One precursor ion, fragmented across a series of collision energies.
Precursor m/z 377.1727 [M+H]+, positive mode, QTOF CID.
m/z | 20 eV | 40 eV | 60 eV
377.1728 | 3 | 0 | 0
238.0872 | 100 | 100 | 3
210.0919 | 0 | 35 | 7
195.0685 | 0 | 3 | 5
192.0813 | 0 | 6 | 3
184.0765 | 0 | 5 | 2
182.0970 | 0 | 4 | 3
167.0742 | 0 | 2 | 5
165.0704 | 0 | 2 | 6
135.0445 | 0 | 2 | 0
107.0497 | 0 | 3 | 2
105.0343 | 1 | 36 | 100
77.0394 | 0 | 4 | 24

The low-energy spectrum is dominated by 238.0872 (C15H12NO2+), the high-energy spectrum by 105.0343 (C7H5O+).
FRAGMENTS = 238.0872 C15H12NO2+; 210.0919 C14H12NO+; 105.0343 C7H5O+; 77.0394 C6H5+
FORMULA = C20H20N6O2
NAME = 3-benzamido-N-[(1-cyclopropyl-1H-1,2,3,4-tetrazol-5-yl)methyl]-4-methylbenzamide
SMILES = Cc1ccc(C(=O)NCc2nnnn2C2CC2)cc1NC(=O)c1ccccc1
